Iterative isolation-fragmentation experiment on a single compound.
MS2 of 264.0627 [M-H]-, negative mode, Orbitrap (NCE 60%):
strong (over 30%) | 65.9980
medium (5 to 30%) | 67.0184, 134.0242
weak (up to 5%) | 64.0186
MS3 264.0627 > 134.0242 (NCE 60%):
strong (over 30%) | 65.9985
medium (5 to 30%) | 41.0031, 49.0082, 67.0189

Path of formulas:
C11H10N3O5- -(C4H6N2O3)-> C7H4NO2-
Write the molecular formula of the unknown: C11H11N3O5
Molecular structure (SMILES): NC(=O)C(O)CNC(=O)c1cc(-c2ccco2)on1
